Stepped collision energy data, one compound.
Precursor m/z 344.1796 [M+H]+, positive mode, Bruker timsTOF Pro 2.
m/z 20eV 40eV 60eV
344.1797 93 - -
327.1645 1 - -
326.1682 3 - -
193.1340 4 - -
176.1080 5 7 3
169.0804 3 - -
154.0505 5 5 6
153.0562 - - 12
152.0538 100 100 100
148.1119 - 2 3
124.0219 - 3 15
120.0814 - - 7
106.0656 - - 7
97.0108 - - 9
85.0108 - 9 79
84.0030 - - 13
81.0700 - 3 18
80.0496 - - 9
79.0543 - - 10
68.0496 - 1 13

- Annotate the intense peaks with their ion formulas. 152.0538 C8H10NS+, 124.0219 C6H6NS+, 81.0700 C6H9+, 79.0543 C6H7+, 68.0496 C4H6N+
- Empirical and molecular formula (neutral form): C19H25N3OS
- Annotation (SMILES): CC(NC(=O)C1CCC(n2cccc2)CC1)c1csc(C2CC2)n1
- Common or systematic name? N-[1-(2-cyclopropyl-1,3-thiazol-4-yl)ethyl]-4-(1H-pyrrol-1-yl)cyclohexane-1-carboxamide
